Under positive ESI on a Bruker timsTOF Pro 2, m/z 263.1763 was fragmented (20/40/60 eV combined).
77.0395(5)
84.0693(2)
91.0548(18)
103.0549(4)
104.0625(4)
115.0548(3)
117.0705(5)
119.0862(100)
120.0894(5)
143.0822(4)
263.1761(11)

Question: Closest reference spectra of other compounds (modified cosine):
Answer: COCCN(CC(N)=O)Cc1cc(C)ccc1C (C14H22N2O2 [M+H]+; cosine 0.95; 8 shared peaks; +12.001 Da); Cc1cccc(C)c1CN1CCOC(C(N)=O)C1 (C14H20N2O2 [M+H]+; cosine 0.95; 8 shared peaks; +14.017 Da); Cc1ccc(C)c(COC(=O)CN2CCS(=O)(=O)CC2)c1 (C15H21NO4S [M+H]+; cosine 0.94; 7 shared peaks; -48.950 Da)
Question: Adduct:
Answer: [M+H]+
Question: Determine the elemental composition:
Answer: C15H22N2O2
Question: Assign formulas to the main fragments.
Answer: 143.0822 C6H11N2O2+, 119.0862 C9H11+, 117.0705 C9H9+, 104.0625 C8H8+, 103.0549 C8H7+, 91.0548 C7H7+, 77.0395 C6H5+
Question: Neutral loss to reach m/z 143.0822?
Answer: C9H12
Question: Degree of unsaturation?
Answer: 6
Question: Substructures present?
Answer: carboxylic acid, tertiary amine, benzene ring, piperazine
Question: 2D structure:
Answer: O=C(O)CN1CCN(Cc2c(C)cccc2C)CC1
